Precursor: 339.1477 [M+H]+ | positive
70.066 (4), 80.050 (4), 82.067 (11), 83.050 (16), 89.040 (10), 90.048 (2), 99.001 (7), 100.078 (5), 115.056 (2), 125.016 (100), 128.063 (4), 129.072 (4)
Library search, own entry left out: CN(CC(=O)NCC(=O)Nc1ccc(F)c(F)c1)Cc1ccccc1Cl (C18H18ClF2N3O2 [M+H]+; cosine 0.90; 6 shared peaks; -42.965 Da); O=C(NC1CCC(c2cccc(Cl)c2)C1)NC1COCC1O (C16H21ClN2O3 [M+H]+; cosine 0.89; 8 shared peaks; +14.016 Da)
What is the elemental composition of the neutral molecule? C17H23ClN2O3
Diagnostic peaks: 125.016 = chlorobenzyl
Putative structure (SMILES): O=C(NCC1(O)CCOC1)NCC1(c2ccccc2Cl)CCC1
Which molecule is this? 3-{[1-(2-chlorophenyl)cyclobutyl]methyl}-1-[(3-hydroxyoxolan-3-yl)methyl]urea
Which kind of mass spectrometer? Bruker timsTOF Pro 2
CE: 60 eV
Collision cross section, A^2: 174.6
